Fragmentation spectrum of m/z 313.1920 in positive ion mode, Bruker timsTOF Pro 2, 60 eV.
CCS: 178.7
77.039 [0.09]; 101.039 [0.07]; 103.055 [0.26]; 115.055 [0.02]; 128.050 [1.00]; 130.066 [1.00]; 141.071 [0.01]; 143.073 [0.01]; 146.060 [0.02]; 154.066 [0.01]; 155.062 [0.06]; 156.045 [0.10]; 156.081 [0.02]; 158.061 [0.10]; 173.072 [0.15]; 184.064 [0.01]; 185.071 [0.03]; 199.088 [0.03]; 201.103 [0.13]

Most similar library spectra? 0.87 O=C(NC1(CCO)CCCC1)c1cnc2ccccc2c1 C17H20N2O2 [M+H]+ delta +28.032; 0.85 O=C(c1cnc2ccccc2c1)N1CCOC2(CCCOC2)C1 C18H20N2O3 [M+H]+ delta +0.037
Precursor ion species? [M+H]+
Possible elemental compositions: C19H24N2O2 (+3.0 ppm), C13H26F2N2O4 (-4.3 ppm), C11H28N4O4S (+5.1 ppm), C16H28N2O2S (-7.8 ppm); 26 CHNOPSFCl formulas within 10 ppm
Which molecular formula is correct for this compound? C19H24N2O2
Report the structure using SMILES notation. CCN(C(=O)c1cncc2ccccc12)C1CCOC(C)(C)C1
